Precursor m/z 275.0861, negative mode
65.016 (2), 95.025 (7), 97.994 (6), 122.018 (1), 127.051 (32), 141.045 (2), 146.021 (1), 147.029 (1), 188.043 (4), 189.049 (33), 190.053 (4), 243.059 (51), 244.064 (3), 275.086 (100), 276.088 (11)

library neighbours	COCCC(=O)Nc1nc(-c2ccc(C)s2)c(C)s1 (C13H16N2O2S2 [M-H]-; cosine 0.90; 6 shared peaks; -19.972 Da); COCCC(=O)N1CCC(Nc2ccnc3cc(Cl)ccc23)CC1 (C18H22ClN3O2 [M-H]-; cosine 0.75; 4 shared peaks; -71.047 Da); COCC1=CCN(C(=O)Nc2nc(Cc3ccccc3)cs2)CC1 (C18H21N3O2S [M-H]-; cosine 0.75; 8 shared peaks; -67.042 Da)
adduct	[M-H]-
neutral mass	276.0932
formula	C14H16N2O2S
precursor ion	C14H15N2O2S-
fragments	243.059 C13H11N2OS-; 189.049 C10H9N2S-; 97.994 C3H2N2S-
neutral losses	CH4O (methanol) to 243.059
groups	amide; methoxy; benzene ring; thiazole
smiles	COCCC(=O)Nc1nc(Cc2ccccc2)cs1
name	N-(4-benzyl-1,3-thiazol-2-yl)-3-methoxypropanamide
instrument	Bruker timsTOF Pro 2
collision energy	stepped 20/40/60 eV
ccs	171.2
